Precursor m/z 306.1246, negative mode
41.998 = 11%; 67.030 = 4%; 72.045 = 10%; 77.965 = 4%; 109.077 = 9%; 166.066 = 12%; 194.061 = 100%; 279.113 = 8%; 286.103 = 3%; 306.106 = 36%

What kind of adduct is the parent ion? [M-H]-
Which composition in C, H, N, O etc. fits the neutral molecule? C18H17N3O2
What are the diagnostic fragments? 41.998 = cyanate
What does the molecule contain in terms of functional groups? amide; nitrile; benzene ring
Structure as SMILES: CNC(=O)CCNC(=O)c1ccccc1-c1ccccc1C#N
Instrument: Orbitrap ID-X, MSn scans merged into one pseudo-MS2
Collision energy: NCE 15/20/40/60 merged
